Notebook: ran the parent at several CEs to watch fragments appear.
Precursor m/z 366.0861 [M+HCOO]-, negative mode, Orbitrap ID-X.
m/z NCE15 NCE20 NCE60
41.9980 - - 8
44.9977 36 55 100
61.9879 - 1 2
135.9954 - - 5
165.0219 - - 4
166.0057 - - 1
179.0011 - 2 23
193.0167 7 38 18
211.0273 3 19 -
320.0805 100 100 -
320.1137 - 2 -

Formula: C15H16ClN3O3
Smiles: O=C(Cn1cnc2cc(Cl)ccc2c1=O)NCC1CCCO1
